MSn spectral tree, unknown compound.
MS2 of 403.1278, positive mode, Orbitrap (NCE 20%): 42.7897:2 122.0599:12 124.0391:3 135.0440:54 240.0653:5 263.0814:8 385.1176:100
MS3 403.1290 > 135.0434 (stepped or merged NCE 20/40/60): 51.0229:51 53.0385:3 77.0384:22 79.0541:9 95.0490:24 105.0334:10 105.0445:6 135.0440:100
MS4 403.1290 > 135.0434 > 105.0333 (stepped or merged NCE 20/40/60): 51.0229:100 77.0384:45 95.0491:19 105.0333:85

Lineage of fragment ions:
C23H19N2O5+ -(C15H12N2O3)-> C8H7O2+ -(CH2O)-> C7H5O+
1. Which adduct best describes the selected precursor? [M+H]+
2. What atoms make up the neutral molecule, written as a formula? C23H18N2O5
3. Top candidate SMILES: O=C(CC1(O)C(=O)N(Cc2ccc3c(c2)OCO3)c2ccccc21)c1ccccn1
